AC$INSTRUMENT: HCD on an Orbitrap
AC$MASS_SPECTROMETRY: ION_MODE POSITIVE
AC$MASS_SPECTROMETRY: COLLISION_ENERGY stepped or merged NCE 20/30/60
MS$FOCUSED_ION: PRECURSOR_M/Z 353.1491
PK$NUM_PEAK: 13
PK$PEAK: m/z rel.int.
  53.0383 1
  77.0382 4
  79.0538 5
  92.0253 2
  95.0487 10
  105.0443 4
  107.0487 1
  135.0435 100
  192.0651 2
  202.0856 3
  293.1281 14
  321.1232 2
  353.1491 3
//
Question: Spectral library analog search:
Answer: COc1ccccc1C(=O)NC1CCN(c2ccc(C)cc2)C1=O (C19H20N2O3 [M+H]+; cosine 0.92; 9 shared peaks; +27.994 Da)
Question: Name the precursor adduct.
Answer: [M+H]+
Question: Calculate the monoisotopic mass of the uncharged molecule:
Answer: 352.1423
Question: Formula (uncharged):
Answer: C20H20N2O4
Question: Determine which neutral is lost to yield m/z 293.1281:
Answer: C2H4O2
Question: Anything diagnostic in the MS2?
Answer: 135.0435 = methylenedioxybenzyl or methoxybenzoyl; 77.0382 = phenyl
Question: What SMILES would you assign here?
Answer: COC(=O)C(Cc1c[nH]c2ccccc12)NC(=O)c1ccccc1OC
